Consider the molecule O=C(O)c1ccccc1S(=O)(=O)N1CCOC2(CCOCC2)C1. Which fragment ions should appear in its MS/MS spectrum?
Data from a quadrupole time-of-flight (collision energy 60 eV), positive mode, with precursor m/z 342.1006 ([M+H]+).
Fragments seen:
65.0388 16
77.0395 28
82.0662 47
91.0549 34
93.0342 41
95.0504 18
97.0659 45
98.0973 23
102.0344 24
108.0807 16
111.0687 19
120.0451 22
121.0291 60
121.0645 28
126.0920 100
168.9961 14
